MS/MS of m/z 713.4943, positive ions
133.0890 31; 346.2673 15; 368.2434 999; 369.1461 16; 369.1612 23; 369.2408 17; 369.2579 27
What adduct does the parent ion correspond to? [2M+Na]+. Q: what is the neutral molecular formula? C19H31N5O. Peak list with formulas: 133.0890 C9H11N+. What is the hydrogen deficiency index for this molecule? 7. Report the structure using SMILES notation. Cc1cc(N2CCCC(NC(=O)N3CCC4CCCCC43)C2)n(C)n1. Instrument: Bruker timsTOF Pro 2. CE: stepped 20/40/60 eV. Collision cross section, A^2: 263.4.
